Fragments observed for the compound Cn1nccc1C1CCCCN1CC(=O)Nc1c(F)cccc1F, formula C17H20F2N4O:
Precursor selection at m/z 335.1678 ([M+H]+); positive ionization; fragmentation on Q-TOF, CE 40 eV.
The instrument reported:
s [above 30% of base peak]: 149.108 / 135.093 / 95.061
m [5-30%]: 178.135 / 133.077 / 96.082 / 161.108 / 109.078
Collision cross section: 172.9
